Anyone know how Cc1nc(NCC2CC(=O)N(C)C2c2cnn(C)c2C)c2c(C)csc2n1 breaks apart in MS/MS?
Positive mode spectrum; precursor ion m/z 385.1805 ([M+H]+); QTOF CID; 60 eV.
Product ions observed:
mz | norm. int.
109.0769 | 9
110.0607 | 12
124.0222 | 19
135.0923 | 25
147.0922 | 16
151.0332 | 23
163.0329 | 100
192.0595 | 81
